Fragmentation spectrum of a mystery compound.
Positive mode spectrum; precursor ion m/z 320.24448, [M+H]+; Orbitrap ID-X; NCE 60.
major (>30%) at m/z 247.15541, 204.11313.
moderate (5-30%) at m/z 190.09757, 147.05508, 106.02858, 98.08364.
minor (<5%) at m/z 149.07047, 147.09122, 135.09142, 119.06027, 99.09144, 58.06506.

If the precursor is [M+H]+, then M = 320.24448 - 1.0073 = 319.2372 Da.
Within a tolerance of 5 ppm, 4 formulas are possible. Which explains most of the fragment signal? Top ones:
C17H29N5O 0.0 ppm, 98%
C17H37NS2 +1.4 ppm, 25%
C14H30FN5O2 -3.6 ppm, 9%
C16H33NO5 +4.2 ppm, 1%
m/z 204.11313 cannot arise from C17H37NS2, but from C17H29N5O it is readily C11H14N3O+.
Scoring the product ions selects C17H29N5O (mass error 0.0 ppm, RDBE 6).
Fragment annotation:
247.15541 C13H19N4O+, loss of diethylamine (C4H11N)
204.11313 C11H14N3O+, loss of C6H16N2
190.09757 C10H12N3O+, loss of C7H18N2
147.05508 C8H7N2O+, loss of C9H23N3
135.09142 C8H11N2+, loss of C9H19N3O
106.02858 C6H4NO+, loss of C11H26N4
98.08364 C5H10N2+, loss of C12H20N3O
Fragment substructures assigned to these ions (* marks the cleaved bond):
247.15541 *CCNC(=O)c1ccc(N2CCN(C)CC2)nc1
204.11313 *C(=O)c1ccc(N2CCN(C)CC2)nc1
147.05508 *CCNC(=O)c1ccc(*)nc1
106.02858 *C(=O)c1ccc(*)nc1
Identified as CCN(CC)CCNC(=O)c1ccc(N2CCN(C)CC2)nc1 (molecular formula C17H29N5O).
